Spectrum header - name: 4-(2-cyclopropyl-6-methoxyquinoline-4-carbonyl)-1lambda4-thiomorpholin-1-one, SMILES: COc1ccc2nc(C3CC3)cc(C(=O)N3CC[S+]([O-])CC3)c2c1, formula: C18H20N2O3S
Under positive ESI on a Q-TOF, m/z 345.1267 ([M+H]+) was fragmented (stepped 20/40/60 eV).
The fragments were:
156.0808 5, 171.1047 20, 182.0964 5, 183.0975 11, 198.0920 6, 199.0991 22, 212.1072 10, 213.1142 11, 214.1231 27, 224.0991 16, 226.1224 13, 239.1185 24, 244.0976 6, 267.1499 11, 317.1326 37, 345.1278 100
CCS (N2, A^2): 181.0
